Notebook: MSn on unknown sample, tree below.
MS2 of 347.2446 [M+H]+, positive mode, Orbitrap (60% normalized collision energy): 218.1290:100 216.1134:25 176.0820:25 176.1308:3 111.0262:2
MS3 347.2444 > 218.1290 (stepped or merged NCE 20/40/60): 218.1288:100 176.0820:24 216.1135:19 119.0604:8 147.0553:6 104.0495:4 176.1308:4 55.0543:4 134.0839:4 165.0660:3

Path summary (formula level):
C19H31N4O2+ -(C7H15NO)-> C12H16N3O+
{"formula": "C19H30N4O2", "smiles": "CC1(CC)CN(C(=O)NCc2cc(C)nc(N3CCCC3)c2)CCO1"}
